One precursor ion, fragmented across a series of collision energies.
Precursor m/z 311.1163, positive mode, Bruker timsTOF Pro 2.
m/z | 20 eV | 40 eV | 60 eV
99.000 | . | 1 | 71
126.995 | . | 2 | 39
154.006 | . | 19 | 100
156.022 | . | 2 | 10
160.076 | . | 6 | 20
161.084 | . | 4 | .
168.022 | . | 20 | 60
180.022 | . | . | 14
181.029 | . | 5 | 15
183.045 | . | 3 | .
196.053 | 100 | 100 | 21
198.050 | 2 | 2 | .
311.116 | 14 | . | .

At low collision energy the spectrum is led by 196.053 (C10H11ClNO+); at high energy, 154.006 (C7H5ClNO+) takes over.
1. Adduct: [M+H]+
2. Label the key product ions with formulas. 196.053 C10H11ClNO+, 180.022 C9H7ClNO+, 168.022 C8H7ClNO+, 160.076 C10H10NO+, 156.022 C7H7ClNO+, 154.006 C7H5ClNO+, 126.995 C6H4ClO+, 99.000 C5H4Cl+
3. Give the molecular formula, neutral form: C15H19ClN2O3
4. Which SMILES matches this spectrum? CC1CN(CC(=O)N2CCOCC2)c2cccc(Cl)c2O1
